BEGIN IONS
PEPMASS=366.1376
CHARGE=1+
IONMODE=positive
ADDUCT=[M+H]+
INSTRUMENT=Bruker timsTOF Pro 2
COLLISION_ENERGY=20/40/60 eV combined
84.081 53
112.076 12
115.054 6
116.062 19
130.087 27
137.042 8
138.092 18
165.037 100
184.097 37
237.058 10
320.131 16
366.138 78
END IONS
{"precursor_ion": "C18H24NO5S+", "neutral_losses": "CH2O2 (formic acid (or H2O + CO)) to 320.131", "formula": "C18H23NO5S", "rdbe": "8", "smiles": "CC1(C(=O)O)CCN(C(=O)CCS(=O)(=O)c2ccc3c(c2)CCC3)C1"}
